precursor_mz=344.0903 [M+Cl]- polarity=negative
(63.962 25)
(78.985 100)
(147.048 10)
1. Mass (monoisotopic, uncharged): 309.1210
2. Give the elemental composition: C13H21F2NO3S
3. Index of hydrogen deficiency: 3
4. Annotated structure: O=C(CS(=O)(=O)C1CCCC1)NC1CCC(F)(F)CC1
5. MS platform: Orbitrap ID-X
6. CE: NCE 60
